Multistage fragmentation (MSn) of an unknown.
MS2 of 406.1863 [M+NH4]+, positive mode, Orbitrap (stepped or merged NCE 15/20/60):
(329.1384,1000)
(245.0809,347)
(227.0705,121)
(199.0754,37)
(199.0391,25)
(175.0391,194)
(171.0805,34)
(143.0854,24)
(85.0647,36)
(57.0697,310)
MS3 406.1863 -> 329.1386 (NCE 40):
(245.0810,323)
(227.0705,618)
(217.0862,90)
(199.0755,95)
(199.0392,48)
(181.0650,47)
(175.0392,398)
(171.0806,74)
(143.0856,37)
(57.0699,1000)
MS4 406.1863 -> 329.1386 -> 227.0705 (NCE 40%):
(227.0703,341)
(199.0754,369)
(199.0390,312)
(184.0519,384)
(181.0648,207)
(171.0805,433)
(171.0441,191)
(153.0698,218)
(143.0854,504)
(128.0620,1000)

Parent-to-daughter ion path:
C21H28NO7+ -(C2H7NO2)-> C19H21O5+ -(C5H10O2)-> C14H11O3+
- What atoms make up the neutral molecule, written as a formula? C21H24O7
- Structural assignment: CCC(C)C(=O)OC1C(OC(C)=O)c2c(ccc3ccc(=O)oc23)OC1(C)C
- Which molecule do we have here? Visnadine
- Most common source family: Apiaceae
